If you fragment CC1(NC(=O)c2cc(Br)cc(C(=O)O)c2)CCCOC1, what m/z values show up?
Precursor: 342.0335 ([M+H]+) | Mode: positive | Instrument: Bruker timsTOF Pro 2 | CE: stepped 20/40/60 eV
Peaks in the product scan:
# m/z  интенсивность
99.081  24
142.950  11
156.966  3
182.946  3
198.940  8
200.955  2
225.951  4
226.936  30
243.961  44
342.034  100
CCS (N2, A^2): 172.5
